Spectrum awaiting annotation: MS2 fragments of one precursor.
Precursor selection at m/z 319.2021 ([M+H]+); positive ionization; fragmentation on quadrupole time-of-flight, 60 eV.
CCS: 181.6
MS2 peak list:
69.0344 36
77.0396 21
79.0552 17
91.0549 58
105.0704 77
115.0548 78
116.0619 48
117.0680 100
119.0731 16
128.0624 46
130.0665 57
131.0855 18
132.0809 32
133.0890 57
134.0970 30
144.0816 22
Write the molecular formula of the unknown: C18H26N2O3
Translate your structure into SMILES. Cc1ccccc1C1CN(C(=O)C(CN)C2CCOC2)CCO1
